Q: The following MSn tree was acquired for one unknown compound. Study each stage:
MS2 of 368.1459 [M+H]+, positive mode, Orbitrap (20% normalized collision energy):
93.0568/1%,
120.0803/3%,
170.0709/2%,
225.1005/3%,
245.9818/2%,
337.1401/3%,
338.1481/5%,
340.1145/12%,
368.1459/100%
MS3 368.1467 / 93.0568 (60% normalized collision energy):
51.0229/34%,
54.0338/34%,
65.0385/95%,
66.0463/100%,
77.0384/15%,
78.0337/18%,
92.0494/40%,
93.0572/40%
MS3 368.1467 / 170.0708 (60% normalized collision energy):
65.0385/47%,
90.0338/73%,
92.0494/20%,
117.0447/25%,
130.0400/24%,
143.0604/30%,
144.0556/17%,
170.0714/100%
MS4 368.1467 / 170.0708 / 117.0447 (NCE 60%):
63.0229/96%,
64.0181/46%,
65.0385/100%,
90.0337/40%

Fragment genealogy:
C17H18N7O3+, minus C11H11N6O3 gives C6H7N+
Formula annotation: C17H17N7O3
Into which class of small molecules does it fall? Amines
Candidate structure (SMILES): CCOC(=O)Cc1nnc2c(N(CC)c3ccccc3)nc3nonc3n12
